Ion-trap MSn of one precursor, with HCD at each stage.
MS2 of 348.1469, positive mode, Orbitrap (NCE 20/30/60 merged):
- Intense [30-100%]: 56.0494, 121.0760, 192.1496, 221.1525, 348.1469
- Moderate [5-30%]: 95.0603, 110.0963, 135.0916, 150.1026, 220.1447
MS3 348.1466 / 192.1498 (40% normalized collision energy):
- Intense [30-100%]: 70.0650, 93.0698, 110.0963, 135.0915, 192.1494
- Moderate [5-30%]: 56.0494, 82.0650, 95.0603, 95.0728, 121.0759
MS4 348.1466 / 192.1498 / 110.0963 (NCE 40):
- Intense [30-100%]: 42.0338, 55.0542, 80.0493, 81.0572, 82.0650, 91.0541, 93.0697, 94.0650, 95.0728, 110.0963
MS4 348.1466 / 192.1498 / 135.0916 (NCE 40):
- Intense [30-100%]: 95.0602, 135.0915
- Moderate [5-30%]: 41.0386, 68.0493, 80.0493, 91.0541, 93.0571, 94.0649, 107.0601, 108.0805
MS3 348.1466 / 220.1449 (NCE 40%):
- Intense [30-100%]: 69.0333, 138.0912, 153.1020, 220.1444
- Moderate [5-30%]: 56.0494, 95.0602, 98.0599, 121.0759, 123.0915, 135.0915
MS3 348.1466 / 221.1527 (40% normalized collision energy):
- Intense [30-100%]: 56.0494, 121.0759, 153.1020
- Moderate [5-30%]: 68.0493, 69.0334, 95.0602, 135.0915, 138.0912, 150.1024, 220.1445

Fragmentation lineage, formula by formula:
C18H23ClN3O2+, minus C7H5ClO2 gives C11H18N3+, minus C4H6N2 gives C7H12N+
C18H23ClN3O2+, minus C7H5ClO2 gives C11H18N3+, minus C3H7N gives C8H11N2+
C18H23ClN3O2+, minus C6H5ClO gives C12H18N3O+
ADDUCT	[M+H]+
FORMULA	C18H22ClN3O2
SMILES	Cc1cnn(CC2CN(C(=O)C(C)(C)Oc3ccc(Cl)cc3)C2)c1
